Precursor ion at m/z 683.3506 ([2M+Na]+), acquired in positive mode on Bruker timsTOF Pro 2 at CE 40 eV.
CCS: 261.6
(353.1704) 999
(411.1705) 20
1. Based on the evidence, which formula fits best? C16H22N6O2
2. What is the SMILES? c1c(C(=O)NC2CCCN(c3ncc[nH]c3=O)C2)cnn1CCC
3. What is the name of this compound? N-[1-(3-oxo-3,4-dihydropyrazin-2-yl)piperidin-3-yl]-1-propyl-1H-pyrazole-4-carboxamide
